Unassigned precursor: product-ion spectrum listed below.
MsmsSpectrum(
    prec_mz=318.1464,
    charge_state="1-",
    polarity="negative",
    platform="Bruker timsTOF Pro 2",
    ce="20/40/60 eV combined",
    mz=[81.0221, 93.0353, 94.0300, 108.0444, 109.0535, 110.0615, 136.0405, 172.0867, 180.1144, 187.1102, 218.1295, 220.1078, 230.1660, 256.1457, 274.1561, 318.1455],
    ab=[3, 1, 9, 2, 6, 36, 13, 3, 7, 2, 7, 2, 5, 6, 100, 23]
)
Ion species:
[M-H]-
Exact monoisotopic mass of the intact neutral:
319.1532
PRECURSOR_FORMULA:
C16H20N3O4-
Write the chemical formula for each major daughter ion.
274.1561 C15H20N3O2-, 136.0405 C7H6NO2-, 110.0615 C6H8NO-
Which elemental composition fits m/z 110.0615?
C6H8NO-
Neutral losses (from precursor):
CO2 (carbon dioxide) to 274.1561
Identify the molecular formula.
C16H21N3O4
Calculate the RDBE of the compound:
8
Which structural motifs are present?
carboxylic acid, amide, furan, pyrazole
Any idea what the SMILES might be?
CCCn1nc(C)c(C(=O)NCc2cc(C(=O)O)c(C)o2)c1C
Name:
5-{[(3,5-dimethyl-1-propyl-1H-pyrazol-4-yl)formamido]methyl}-2-methylfuran-3-carboxylic acid
